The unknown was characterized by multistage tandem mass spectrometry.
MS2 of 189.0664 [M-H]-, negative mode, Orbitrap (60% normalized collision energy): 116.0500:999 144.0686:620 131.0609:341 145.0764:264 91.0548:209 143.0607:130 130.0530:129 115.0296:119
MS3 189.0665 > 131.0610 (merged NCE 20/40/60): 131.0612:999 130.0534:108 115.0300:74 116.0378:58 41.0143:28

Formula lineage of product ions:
C10H9N2O2- -(C2H2O2)-> C8H7N2-
- What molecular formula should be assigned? C10H10N2O2
- Structure, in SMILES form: Cc1ccc2c(c1)ncn2CC(=O)O
- Name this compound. 2-(5-methyl-1H-1,3-benzodiazol-1-yl)acetic acid
